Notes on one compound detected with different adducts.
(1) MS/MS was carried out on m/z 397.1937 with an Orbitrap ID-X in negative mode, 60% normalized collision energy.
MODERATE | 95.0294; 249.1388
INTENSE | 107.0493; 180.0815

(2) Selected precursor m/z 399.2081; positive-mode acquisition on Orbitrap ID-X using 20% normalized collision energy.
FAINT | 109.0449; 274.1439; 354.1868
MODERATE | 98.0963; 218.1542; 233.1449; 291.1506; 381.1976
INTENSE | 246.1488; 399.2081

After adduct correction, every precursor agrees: 398.2010 from 397.1937 as [M-H]-, 398.2008 from 399.2081 as [M+H]+.
{"formula": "C23H27FN2O3", "fragments": "from the [M+H]+ precursor, 381.1976 C23H26FN2O2+; 291.1506 C16H20FN2O2+; 246.1488 C15H20NO2+; 233.1449 C14H18FN2+; 98.0963 C6H12N+", "name": "N-[(3-FLUOROPHENYL)METHYL]-3-METHYL-1-[2-(3-METHYLPHENOXY)ACETYL]PIPERIDINE-3-CARBOXAMIDE", "smiles": "c1(CNC(=O)C2(C)CCCN(C(=O)COc3cccc(C)c3)C2)cccc(F)c1"}
